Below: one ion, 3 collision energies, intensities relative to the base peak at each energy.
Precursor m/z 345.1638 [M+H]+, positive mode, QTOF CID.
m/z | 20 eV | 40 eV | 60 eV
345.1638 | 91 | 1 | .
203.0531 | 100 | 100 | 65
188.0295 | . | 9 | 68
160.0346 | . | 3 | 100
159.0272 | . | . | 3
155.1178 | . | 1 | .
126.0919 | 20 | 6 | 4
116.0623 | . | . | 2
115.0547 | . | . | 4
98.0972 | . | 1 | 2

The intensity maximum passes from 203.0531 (C12H11OS+) at low energy to 160.0346 (C10H8S+) at high energy.
1. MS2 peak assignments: 203.0531 C12H11OS+; 188.0295 C11H8OS+; 160.0346 C10H8S+; 126.0919 C7H12NO+
2. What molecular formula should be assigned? C19H24N2O2S
3. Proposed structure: COc1ccc(-c2ccc(CNC(=O)C3CCN(C)CC3)s2)cc1
